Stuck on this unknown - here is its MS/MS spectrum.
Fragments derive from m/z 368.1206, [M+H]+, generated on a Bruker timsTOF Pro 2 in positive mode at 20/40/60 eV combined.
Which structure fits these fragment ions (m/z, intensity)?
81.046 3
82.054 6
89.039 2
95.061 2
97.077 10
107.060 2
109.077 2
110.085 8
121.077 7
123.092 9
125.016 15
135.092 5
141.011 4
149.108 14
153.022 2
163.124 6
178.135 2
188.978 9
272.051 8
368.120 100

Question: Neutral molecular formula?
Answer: C17H22ClN3O2S
Question: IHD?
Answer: 8
Question: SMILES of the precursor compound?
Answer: C1CCN(S(=O)(=O)c2ccc(C)cc2Cl)C(c2nccn2CC)C1
Question: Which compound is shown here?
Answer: 1-(2-chloro-4-methylbenzenesulfonyl)-2-(1-ethyl-1H-imidazol-2-yl)piperidine
